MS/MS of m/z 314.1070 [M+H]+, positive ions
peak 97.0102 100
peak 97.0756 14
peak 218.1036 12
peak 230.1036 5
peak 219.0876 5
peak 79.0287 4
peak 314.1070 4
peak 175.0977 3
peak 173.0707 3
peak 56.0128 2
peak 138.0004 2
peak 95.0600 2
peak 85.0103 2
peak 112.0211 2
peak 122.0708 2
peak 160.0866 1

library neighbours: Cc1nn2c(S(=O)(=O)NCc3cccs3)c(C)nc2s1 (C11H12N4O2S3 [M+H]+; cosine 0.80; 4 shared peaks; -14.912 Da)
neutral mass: 313.0997
formula: C15H15N5OS
fragments: 230.1036 C11H12N5O+, 218.1036 C10H12N5O+, 175.0977 C9H11N4+, 97.0756 C5H9N2+, 97.0102 C5H5S+, 79.0287 C4H3N2+
smiles: Cc1cc(C)n(-c2ccc(C(=O)NCc3cccs3)nn2)n1
instrument: Orbitrap ID-X
collision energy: 45% (normalized)
